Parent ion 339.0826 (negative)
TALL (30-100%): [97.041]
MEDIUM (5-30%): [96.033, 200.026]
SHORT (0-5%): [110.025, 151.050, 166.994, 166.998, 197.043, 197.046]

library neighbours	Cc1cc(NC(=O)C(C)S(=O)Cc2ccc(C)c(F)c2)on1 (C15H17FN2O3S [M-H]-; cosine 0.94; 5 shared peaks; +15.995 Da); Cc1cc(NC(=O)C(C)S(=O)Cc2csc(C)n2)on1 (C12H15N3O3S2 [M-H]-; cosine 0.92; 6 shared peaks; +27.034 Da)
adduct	[M-H]-
formula	C15H17FN2O4S
precursor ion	C15H16FN2O4S-
smiles	COc1ccc(F)cc1CS(=O)C(C)C(=O)Nc1cc(C)no1
instrument	Bruker timsTOF Pro 2
collision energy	40 eV
ccs	175.3
